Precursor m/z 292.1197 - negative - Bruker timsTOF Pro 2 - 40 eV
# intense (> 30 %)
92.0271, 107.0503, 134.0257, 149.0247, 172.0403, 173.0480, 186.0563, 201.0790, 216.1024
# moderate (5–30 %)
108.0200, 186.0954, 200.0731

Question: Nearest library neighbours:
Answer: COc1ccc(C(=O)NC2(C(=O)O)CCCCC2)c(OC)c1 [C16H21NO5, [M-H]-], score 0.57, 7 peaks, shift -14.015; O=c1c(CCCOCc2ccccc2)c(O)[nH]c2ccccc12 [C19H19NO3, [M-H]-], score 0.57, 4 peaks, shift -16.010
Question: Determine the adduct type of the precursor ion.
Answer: [M-H]-
Question: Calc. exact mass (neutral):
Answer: 293.1263
Question: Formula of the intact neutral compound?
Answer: C15H19NO5
Question: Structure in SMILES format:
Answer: COc1ccc(C(=O)NC2(C(=O)O)CCCC2)c(OC)c1
